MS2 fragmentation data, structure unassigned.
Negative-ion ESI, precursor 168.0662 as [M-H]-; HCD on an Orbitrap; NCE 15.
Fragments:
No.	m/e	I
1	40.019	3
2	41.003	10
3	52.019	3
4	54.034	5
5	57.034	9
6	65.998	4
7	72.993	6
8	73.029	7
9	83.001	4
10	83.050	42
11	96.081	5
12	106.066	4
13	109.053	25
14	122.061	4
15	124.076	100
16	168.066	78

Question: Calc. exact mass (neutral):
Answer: 169.0739
Question: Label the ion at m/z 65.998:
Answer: C3NO-
Question: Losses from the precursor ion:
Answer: CO2 (carbon dioxide) to 124.076
Question: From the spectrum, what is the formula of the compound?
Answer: C8H11NO3
Question: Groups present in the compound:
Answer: carboxylic acid
Question: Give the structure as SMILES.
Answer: Cc1noc(C(C)C)c1C(=O)O
